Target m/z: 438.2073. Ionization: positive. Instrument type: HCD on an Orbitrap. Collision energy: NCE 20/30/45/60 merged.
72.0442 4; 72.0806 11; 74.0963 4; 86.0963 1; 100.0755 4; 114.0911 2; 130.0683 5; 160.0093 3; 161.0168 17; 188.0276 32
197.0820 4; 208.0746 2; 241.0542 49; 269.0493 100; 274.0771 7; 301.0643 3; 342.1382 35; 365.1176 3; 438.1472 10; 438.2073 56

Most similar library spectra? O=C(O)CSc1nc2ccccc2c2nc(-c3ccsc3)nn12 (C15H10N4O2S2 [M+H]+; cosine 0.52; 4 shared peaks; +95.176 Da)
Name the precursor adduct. [M+H]+
Theoretical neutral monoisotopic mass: 437.1998
Which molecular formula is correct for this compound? C22H27N7OS
Annotated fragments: 342.1382 C17H20N5OS+, 269.0493 C13H9N4OS+, 241.0542 C12H9N4S+, 130.0683 C6H12NS+, 72.0806 C4H10N+
Structure, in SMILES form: CCN(CC)C(=O)CSc1nc2ccccc2c2nc(CCn3nc(C)cc3C)nn12
